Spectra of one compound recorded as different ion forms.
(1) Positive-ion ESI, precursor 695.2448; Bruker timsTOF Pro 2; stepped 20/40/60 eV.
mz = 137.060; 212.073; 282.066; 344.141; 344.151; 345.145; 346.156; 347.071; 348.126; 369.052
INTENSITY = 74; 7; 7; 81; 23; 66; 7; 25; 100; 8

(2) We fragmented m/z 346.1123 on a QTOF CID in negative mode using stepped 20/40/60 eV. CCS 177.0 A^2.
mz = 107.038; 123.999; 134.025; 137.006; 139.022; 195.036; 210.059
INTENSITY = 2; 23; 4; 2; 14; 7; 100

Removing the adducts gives 347.1188 from 695.2448 as [2M+H]+, 347.1196 from 346.1123 as [M-H]-.
Q: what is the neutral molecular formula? C18H21NO4S. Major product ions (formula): from the [M-H]- precursor, 210.059 C10H12NO2S-, 195.036 C9H9NO2S-, 139.022 C7H7OS-, 134.025 C7H4NO2-, 123.999 C6H4OS-. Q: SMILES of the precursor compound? COc1ccc(SC(C)C(=O)NCc2ccc(O)c(OC)c2)cc1.
